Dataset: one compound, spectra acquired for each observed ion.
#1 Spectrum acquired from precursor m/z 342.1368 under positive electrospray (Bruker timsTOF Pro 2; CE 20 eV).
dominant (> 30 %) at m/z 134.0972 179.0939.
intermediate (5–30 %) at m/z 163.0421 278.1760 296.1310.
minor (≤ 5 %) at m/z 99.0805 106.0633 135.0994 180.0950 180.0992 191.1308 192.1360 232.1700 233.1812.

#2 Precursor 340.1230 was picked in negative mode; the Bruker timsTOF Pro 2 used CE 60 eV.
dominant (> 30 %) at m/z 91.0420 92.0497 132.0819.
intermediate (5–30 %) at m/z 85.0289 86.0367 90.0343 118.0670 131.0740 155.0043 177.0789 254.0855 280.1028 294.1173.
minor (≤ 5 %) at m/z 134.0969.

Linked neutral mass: 341.1295 from 342.1368 as [M+H]+; 341.1303 from 340.1230 as [M-H]-
Question: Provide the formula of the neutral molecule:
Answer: C16H23NO5S
Question: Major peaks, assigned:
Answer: from the [M+H]+ precursor, 296.1310 C15H22NO3S+; 179.0939 C10H13NO2+; 163.0421 C6H11O3S+; 134.0972 C9H12N+
Question: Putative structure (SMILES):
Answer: CC(C)(C(=O)O)c1ccc(NS(=O)(=O)CC2CCCCO2)cc1
Question: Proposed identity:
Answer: 2-methyl-2-{4-[(oxan-2-yl)methanesulfonamido]phenyl}propanoic acid
